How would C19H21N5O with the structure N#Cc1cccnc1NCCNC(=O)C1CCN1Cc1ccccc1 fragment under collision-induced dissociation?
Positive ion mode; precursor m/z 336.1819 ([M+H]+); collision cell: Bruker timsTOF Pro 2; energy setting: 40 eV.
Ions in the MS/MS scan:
(91.0548,1.000) = C7H7+, (146.0718,0.053) = C8H8N3+, (146.0970,0.077) = C10H12N+, (173.0831,0.026) = C9H9N4+, (201.0779,0.025) = C10H9N4O+
